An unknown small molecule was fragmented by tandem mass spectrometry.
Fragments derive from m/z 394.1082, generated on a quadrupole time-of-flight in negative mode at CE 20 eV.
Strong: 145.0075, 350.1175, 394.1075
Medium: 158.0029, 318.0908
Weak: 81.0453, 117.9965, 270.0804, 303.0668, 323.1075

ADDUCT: [M-H]-
FORMULA: C17H21N3O6S
SMILES: COc1ccc(C2CCCN2S(=O)(=O)c2cnn(CC(=O)O)c2)c(OC)c1
